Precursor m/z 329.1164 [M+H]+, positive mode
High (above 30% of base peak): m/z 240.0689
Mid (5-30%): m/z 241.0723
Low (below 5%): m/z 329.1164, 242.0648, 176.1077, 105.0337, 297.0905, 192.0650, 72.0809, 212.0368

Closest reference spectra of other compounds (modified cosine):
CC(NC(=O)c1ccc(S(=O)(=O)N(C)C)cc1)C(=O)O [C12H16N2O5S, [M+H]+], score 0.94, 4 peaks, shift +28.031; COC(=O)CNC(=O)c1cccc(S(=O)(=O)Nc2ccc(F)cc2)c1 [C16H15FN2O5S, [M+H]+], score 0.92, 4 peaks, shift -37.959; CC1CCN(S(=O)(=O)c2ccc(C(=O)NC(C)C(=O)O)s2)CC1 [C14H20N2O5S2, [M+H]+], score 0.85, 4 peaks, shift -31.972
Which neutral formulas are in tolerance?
C17H17ClN4O (+0.1 ppm), C14H20N2O5S (-0.5 ppm), C12H22FO7P (+1.2 ppm), C12H17ClF4N4 (+4.1 ppm), C14H23ClF2O2S (+4.8 ppm); 68 CHNOPSFCl formulas within 10 ppm
Chemical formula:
C14H20N2O5S
Assign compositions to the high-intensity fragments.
240.0689 C11H14NO3S+
Please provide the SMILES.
CCN(CC)S(=O)(=O)c1ccc(C(=O)NCC(=O)OC)cc1
What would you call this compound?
methyl 2-{[4-(diethylsulfamoyl)phenyl]formamido}acetate
Instrument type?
Bruker timsTOF Pro 2
CE:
20 eV
Collision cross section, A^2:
180.5
